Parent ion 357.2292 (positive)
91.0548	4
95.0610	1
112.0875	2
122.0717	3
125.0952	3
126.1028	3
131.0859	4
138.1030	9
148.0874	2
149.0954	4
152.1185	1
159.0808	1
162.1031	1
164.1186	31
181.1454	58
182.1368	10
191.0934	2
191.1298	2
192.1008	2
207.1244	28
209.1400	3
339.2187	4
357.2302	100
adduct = [M+H]+
neutral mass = 356.2212
candidate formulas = C20H28N4O2 (+2.0 ppm), C10H26F2N10O2 (+3.1 ppm), C14H33ClN4O4 (+8.1 ppm); 35 CHNOPSFCl formulas within 10 ppm
formula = C20H28N4O2
fragments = 207.1244 C10H15N4O+, 181.1454 C9H17N4+, 164.1186 C9H14N3+
diagnostic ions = 91.0548 = benzyl/tropylium
smiles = n1c(C(C)C)nn2c1CCC(NC(=O)C(C)(O)C(C)c1ccccc1)C2
instrument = Bruker timsTOF Pro 2
collision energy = stepped 20/40/60 eV
ccs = 189.8
